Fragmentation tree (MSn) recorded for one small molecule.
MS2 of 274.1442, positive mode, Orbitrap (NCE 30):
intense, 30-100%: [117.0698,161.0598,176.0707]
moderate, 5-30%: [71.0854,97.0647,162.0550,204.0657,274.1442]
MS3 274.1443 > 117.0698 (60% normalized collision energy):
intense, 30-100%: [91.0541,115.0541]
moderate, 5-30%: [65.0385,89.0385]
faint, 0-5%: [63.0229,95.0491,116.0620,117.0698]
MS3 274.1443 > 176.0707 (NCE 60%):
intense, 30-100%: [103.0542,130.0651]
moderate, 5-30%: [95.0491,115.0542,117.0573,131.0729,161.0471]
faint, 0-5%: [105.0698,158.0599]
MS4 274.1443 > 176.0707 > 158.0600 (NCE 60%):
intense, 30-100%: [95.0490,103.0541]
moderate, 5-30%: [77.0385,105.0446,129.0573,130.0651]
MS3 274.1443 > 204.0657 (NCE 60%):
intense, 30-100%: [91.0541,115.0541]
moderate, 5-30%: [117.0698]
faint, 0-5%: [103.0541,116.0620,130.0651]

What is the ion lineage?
C16H20NO3+ -(C7H11NO3)-> C9H9+
C16H20NO3+ -(C6H10O)-> C10H10NO2+ -(H2O)-> C10H8NO+
C16H20NO3+ -(C5H10)-> C11H10NO3+
Q: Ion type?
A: [M+H]+
Q: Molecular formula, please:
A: C16H19NO3
Q: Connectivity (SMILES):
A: CCC1(C(=O)N2CCc3c(cccc3C(=O)O)C2)CC1
